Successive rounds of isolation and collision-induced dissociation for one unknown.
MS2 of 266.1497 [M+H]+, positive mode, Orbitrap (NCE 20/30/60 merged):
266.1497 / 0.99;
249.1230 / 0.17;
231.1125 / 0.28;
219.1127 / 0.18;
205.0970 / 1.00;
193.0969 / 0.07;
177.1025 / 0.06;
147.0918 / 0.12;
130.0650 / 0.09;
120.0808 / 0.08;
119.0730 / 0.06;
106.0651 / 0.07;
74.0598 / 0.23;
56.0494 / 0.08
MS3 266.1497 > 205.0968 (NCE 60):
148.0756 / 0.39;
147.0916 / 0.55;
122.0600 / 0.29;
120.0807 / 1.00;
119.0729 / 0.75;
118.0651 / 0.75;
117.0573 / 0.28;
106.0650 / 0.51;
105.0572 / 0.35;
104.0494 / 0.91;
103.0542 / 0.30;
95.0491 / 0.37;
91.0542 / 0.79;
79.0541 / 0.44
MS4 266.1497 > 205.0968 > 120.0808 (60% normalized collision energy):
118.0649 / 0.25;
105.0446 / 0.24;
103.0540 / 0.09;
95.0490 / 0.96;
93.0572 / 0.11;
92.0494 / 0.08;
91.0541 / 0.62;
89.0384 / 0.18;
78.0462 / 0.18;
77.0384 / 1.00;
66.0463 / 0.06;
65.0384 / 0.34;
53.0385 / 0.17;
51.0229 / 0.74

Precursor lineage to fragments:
C13H20N3O3+ -(C2H7NO)-> C11H13N2O2+ -(C3H3NO2)-> C8H10N+
Determine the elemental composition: C13H19N3O3
What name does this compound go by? 4-[4-[[(2S)-3-amino-2-hydroxypropyl]amino]phenyl]morpholin-3-one
What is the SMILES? NCC(O)CNc1ccc(N2CCOCC2=O)cc1
